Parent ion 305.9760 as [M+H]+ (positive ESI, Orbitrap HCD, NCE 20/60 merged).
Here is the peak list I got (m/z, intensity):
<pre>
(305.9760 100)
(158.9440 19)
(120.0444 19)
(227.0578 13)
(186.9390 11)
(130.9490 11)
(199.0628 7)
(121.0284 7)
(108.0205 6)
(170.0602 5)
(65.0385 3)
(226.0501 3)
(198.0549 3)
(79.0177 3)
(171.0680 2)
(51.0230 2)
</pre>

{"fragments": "227.0578 C13H9NO3+; 199.0628 C12H9NO2+; 65.0385 C5H5+", "neutral_losses": "Br (a bromine radical) to 227.0578", "formula": "C13H8BrNO3", "rdbe": "10", "groups": "phenol; benzene ring; aryl bromide", "smiles": "Oc1ccc(-c2nc3cc(O)cc(Br)c3o2)cc1"}
